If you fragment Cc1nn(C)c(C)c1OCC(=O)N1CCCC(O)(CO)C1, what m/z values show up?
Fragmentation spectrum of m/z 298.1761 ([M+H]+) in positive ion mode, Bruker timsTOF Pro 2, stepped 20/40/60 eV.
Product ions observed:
STRONG at m/z 298.1767 [C14H24N3O4+].
MEDIUM at m/z 96.0813 [C6H10N+] 98.0609 [C5H8NO+] 100.0763 [C5H10NO+] 109.0765 [C6H9N2+] 114.0921 [C6H12NO+] 123.0925 [C7H11N2+] 125.0715 [C6H9N2O+] 139.0871 [C7H11N2O+] 149.0716 [C8H9N2O+] 229.1552.
WEAK at m/z 82.0658 [C5H8N+] 84.0815 [C5H10N+] 112.0767 [C6H10NO+] 156.1022 [C8H14NO2+] 280.1659 [C14H22N3O3+].
CCS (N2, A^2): 170.6
